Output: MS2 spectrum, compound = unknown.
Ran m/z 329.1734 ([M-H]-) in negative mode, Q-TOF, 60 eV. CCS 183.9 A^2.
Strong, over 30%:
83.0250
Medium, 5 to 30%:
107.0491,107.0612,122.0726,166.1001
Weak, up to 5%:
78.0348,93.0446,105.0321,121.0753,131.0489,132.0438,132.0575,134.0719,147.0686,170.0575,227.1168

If [M-H]- is correct, the neutral compound is 329.1734 + 1.0073 = 330.1807 Da.
Elemental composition C16H22N6O2 (+0.8 ppm, RDBE 9), picked from 34 formulas within 10 ppm.
So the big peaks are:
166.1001 C8H12N3O-, loss of C8H9N3O
122.0726 C6H8N3-, loss of C10H13N3O2
107.0612 C6H7N2-, loss of C10H14N4O2
107.0491 C7H7O-, loss of C9H14N6O
83.0250 C3H3N2O-, loss of C13H18N4O
This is N-(2-ethylpyrimidin-5-yl)-2-(5-methyl-1,2,4-oxadiazol-3-yl)azepane-1-carboxamide (C16H22N6O2): CCc1ncc(NC(=O)N2CCCCCC2c2noc(C)n2)cn1
Stereo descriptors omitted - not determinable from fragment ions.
